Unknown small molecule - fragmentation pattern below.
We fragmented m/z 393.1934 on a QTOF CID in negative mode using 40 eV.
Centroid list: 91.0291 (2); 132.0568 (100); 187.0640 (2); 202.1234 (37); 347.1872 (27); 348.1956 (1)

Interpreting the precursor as [M+HCOO]- gives M = 393.1934 - 44.9982, i.e. 348.1952 Da.
Neutral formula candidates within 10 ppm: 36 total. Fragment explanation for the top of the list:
C21H24N4O +0.5 ppm, 100%
C11H22F2N10O +1.7 ppm, 100%
C18H25FN4O2 -2.7 ppm, 100%
C16H24F4N4 +4.3 ppm, 100%
C14H21FN10 +5.0 ppm, 100%
Tie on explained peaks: C21H24N4O vs C16H24F4N4. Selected C21H24N4O at +0.5 ppm, RDBE 12.
With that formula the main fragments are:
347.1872 C21H23N4O-, loss of formic acid from the adduct (CH2O2)
202.1234 C13H16NO-, loss of C9H9N3O2
132.0568 C7H6N3-, loss of C15H19NO3
Each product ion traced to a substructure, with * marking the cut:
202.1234 *NC(=O)c1ccc(C2CCCCC2)cc1
132.0568 *Cc1nnc2ccccn12
Final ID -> O=C(NCCc1nnc2ccccn12)c1ccc(C2CCCCC2)cc1 | C21H24N4O
